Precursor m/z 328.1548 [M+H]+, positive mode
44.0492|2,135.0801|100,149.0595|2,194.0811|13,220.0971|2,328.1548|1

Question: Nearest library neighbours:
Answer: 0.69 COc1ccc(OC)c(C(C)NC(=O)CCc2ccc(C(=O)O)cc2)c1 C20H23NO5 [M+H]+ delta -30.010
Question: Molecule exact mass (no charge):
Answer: 327.1471
Question: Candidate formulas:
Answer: C12H21N7O2S (-0.7 ppm), C10H23FN5O4P (+1.1 ppm), C19H21NO4 (+1.4 ppm), C16H22FNO5 (-2.1 ppm), C12H18F5N5 (-2.2 ppm); 17 CHNOPSFCl formulas within 5 ppm
Question: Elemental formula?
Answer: C19H21NO4
Question: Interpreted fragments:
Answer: 194.0811 C10H12NO3+; 135.0801 C9H11O+
Question: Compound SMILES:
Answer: COc1ccc(C(C)NC(=O)Cc2ccc3c(c2)OCCO3)cc1
Question: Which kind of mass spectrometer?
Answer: Orbitrap ID-X
Question: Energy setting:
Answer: NCE 15
